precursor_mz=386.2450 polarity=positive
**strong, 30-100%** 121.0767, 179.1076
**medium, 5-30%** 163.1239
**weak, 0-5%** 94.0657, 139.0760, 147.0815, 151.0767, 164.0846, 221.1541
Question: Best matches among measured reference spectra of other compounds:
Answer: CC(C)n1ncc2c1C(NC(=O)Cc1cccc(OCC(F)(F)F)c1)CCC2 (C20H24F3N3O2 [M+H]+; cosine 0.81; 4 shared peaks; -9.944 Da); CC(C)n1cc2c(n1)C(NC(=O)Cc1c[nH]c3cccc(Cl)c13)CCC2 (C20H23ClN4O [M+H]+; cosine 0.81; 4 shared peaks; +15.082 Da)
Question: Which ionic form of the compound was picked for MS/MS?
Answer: [M+H]+
Question: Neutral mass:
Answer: 385.2365
Question: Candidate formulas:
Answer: C16H33F2N3O5 (-2.9 ppm), C22H31N3O3 (+3.1 ppm), C16H36ClN3O5 (+8.8 ppm); 43 CHNOPSFCl formulas within 10 ppm
Question: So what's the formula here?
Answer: C22H31N3O3
Question: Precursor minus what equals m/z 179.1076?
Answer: C11H17N3O
Question: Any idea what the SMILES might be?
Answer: COc1ccc(C(C)(C)C(=O)NC2CCCc3cnn(C(C)C)c32)cc1OC
Question: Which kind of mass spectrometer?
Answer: Bruker timsTOF Pro 2
Question: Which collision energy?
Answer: 40 eV
Question: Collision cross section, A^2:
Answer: 191.8
